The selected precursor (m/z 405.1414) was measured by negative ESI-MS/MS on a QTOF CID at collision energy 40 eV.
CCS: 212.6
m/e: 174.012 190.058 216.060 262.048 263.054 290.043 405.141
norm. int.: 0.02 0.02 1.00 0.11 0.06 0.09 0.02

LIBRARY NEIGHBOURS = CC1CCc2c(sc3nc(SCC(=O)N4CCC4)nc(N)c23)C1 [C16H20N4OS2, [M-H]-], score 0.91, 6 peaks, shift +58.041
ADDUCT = [M-H]-
FORMULA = C19H26N4O2S2
FRAGMENTS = 290.043 C13H12N3OS2-, 262.048 C12H12N3S2-, 216.060 C11H10N3S-
SMILES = CC1CCc2c(sc3nc(SCC(=O)N4CC(C)OC(C)C4)nc(N)c23)C1
